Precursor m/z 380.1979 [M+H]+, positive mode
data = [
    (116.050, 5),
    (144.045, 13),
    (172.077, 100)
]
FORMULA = C22H25N3O3
GROUPS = amide, benzene ring, indole, piperidine, furan
SMILES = CCn1cc(C(=O)N2CCC(NC(=O)c3ccoc3C)CC2)c2ccccc21
INSTRUMENT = Bruker timsTOF Pro 2
COLLISION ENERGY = stepped 20/40/60 eV
CCS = 198.1
